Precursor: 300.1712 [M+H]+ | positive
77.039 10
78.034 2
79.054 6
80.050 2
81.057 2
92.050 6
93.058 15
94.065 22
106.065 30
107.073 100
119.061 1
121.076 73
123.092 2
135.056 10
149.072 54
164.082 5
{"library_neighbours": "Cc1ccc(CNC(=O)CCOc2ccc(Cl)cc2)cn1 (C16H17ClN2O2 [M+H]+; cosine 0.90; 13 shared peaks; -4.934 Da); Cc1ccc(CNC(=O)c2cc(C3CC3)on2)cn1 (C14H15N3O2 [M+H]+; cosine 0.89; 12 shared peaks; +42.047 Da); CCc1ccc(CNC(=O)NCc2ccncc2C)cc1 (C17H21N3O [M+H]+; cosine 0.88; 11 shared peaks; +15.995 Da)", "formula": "C17H21N3O2", "smiles": "Cc1ccc(CNC(=O)NCC(C)Oc2ccccc2)cn1", "instrument": "Bruker timsTOF Pro 2", "collision_energy": "60 eV", "ccs": "164.7"}
